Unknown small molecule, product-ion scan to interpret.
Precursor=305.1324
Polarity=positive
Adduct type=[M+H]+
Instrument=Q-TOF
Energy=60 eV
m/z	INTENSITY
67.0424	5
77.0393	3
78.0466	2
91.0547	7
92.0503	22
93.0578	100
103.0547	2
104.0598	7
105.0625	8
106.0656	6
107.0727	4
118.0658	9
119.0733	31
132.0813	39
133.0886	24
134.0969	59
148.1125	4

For [M+H]+ the neutral molecule weighs 305.1324 - 1.0073 = 304.1251.
Taking C16H20N2O2S from the 42 candidates at 10 ppm (+1.9 ppm error, RDBE 8).
Here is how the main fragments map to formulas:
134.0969 C9H12N+, loss of C7H9NO2S
133.0886 C9H11N+, loss of C7H10NO2S
132.0813 C9H10N+, loss of C7H11NO2S
106.0656 C7H8N+, loss of C9H13NO2S
93.0578 C6H7N+, loss of C10H14NO2S
92.0503 C6H6N+, loss of C10H15NO2S
91.0547 C7H7+, loss of C9H14N2O2S; benzyl/tropylium
Cleaved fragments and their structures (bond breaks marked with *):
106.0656 *c1ccc(N(*)C)cc1
93.0578 *c1cnccc1C
92.0503 *c1cnccc1C
It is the C16H20N2O2S compound drawn as Cc1ccncc1S(=O)(=O)N(C)c1ccc(C(C)C)cc1.
